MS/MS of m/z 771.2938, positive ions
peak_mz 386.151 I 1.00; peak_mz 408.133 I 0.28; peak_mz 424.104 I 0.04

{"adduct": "[2M+H]+", "formula": "C23H19N3O3", "fragments": "386.151 C23H20N3O3+", "instrument": "Bruker timsTOF Pro 2", "collision_energy": "20 eV", "ccs": "274.2"}
